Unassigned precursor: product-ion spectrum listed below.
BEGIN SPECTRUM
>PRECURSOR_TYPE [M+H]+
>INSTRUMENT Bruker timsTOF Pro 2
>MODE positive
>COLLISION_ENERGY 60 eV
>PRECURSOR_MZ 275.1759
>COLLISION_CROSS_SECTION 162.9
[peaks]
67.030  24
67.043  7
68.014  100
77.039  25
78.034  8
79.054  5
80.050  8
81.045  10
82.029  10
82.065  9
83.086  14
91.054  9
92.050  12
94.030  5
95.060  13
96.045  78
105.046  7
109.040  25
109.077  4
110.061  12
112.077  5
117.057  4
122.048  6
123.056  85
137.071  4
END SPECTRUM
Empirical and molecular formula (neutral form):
C16H22N2O2
Best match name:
N-cyclohexyl-3-ethyl-5-methyl-N-(prop-2-yn-1-yl)-1,2-oxazole-4-carboxamide
SMILES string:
C#CCN(C(=O)c1c(CC)noc1C)C1CCCCC1
